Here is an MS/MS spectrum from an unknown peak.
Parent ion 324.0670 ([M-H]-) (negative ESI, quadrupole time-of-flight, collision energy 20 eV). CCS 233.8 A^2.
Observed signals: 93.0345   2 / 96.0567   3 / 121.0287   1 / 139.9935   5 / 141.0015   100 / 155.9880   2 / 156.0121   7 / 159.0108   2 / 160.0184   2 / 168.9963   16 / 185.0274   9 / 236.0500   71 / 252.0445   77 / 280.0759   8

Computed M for [M-H]-: 324.0670 + 1.0073 = 325.0743
Only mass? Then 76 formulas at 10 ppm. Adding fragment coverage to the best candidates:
C13H13ClFN5O2 +0.3 ppm, 99%
C13H15N3O5S +3.2 ppm, 100%
C12H17ClFNO6 +4.4 ppm, 100%
C11H17FNO7P +5.0 ppm, 100%
Coverage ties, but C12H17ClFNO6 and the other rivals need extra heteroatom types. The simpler C13H15N3O5S is right (+3.2 ppm; RDBE 8).
MS2 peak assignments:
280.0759 C12H14N3O3S-, loss of carbon dioxide (CO2)
252.0445 C10H10N3O3S-, loss of C3H4O2
236.0500 C10H10N3O2S-, loss of C3H4O3
185.0274 C8H9O3S-, loss of C5H5N3O2
168.9963 C7H5O3S-, loss of C6H9N3O2
156.0121 C6H6NO2S-, loss of C7H8N2O3
141.0015 C6H5O2S-, loss of C7H9N3O3
139.9935 C4H2N3OS-, loss of C9H12O4
96.0567 C4H6N3-, loss of C9H8O5S
These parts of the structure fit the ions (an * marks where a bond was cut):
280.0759 *c1cc(S(=O)(=O)Nc2ccn(C)n2)ccc1OCC
252.0445 *Oc1ccc(S(=O)(=O)Nc2ccn(C)n2)cc1*
236.0500 *c1ccc(S(=O)(=O)Nc2ccn(C)n2)cc1*
185.0274 *c1cc(S(*)(=O)=O)ccc1OCC
Structure: CCOc1ccc(S(=O)(=O)Nc2ccn(C)n2)cc1C(=O)O (C13H15N3O5S).
